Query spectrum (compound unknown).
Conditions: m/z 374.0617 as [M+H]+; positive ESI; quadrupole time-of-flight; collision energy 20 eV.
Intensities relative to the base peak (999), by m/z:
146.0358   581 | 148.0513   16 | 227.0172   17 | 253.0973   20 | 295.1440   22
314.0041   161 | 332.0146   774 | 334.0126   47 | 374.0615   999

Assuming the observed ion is [M+H]+, M is 374.0617 - 1.0073 = 373.0544 Da.
Allowing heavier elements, C16H16BrN5O fits at +1.6 ppm (RDBE 11).
Fragments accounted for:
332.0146 C13H11BrN5O+, loss of propene (C3H6)
314.0041 C13H9BrN5+, loss of C3H8O
146.0358 C7H4N3O+, loss of C9H13BrN2
Fragment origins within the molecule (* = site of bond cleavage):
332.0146 *Nc1ccc(Br)cc1NC(=O)c1ccc2nncn2c1
146.0358 *C(=O)c1ccc2nncn2c1
Annotated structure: N-{5-bromo-2-[(propan-2-yl)amino]phenyl}-[1,2,4]triazolo[4,3-a]pyridine-6-carboxamide (C16H16BrN5O), CC(C)Nc1ccc(Br)cc1NC(=O)c1ccc2nncn2c1
